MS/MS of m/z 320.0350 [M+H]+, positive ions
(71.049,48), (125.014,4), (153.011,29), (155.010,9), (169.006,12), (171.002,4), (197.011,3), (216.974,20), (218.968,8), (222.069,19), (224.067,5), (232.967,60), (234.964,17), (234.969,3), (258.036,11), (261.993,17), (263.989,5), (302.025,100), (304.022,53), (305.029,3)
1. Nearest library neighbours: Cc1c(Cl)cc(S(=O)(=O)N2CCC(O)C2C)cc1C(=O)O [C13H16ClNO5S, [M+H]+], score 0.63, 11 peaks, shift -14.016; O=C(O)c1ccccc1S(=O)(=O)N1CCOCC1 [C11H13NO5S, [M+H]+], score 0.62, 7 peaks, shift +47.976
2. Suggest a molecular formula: C12H14ClNO5S
3. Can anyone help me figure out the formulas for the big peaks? 302.025 C12H13ClNO4S+, 232.967 C8H6ClO4S+, 71.049 C4H7O+
4. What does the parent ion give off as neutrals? H2O (water) to 302.025
5. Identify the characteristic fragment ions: 125.014 = chlorobenzyl
6. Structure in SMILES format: Cc1c(Cl)cc(S(=O)(=O)N2CCC2CO)cc1C(=O)O
7. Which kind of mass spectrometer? Bruker timsTOF Pro 2
8. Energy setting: 20 eV
9. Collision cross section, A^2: 168.3
